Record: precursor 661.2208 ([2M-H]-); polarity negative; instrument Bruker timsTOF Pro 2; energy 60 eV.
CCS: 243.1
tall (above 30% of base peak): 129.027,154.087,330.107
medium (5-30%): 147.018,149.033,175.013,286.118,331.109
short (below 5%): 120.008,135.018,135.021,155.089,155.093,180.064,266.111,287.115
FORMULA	C14H16F3N3O3
PRECURSOR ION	C28H31F6N6O6-
FRAGMENTS	330.107 C14H15F3N3O3-; 154.087 C8H12NO2-; 129.027 C5H3F2N2-
NAME	6-{2-[3-(trifluoromethyl)-1H-pyrazol-1-yl]acetyl}-6-azaspiro[2.5]octane-1-carboxylic acid
SMILES	O=C(O)C1CC12CCN(C(=O)Cn1ccc(C(F)(F)F)n1)CC2
